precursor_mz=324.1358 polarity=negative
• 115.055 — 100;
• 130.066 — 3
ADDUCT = [M-H]-
FORMULA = C18H19N3O3
FRAGMENTS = 115.055 C9H7-
SMILES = C#CCCC1(CCC(=O)NC2CC(C(=O)O)c3ccccc32)N=N1
INSTRUMENT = Bruker timsTOF Pro 2
COLLISION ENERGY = 60 eV
CCS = 174.2
